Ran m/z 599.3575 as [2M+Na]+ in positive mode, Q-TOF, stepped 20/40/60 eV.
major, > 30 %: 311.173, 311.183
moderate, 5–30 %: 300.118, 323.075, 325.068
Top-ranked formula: C17H24N2O2
Report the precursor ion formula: C34H48N4NaO4+
Assigned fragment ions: 311.173 C17H24N2NaO2+
